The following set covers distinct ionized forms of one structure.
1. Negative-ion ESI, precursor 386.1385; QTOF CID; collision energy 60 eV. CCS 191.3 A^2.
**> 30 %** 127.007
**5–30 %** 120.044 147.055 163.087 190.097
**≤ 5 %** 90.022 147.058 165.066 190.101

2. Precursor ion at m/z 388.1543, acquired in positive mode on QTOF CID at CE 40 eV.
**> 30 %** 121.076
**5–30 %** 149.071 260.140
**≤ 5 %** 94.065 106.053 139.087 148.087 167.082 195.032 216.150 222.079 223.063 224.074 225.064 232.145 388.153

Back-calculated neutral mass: 387.1458 from 386.1385 as [M-H]-, 387.1470 from 388.1543 as [M+H]+.
formula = C19H22ClN5O2
fragments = from the [M-H]- precursor, 190.097 C10H12N3O-; 163.087 C9H11N2O-; 147.055 C8H7N2O-; 127.007 C5H4ClN2-; 120.044 C7H6NO-
name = N-(5-chloropyridin-2-yl)-1-[4-(dimethylamino)pyridine-2-carbonyl]piperidine-3-carboxamide
smiles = CN(C)c1ccnc(C(=O)N2CCCC(C(=O)Nc3ccc(Cl)cn3)C2)c1
